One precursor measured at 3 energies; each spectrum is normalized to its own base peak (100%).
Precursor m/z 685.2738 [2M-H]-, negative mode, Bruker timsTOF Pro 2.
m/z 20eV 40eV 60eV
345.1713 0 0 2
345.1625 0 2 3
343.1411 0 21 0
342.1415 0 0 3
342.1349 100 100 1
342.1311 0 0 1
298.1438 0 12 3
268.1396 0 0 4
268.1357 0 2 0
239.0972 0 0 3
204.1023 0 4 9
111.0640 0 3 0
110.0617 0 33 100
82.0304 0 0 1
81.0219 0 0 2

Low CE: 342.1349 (C19H20NO5-) most intense. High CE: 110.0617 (C6H8NO-) most intense.
Fragments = 342.1349 C19H20NO5-; 298.1438 C18H20NO3-; 110.0617 C6H8NO-
Formula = C19H21NO5
Smiles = c1(C(=O)O)cc(CNC(=O)C2CCCOC2c2ccccc2)oc1C
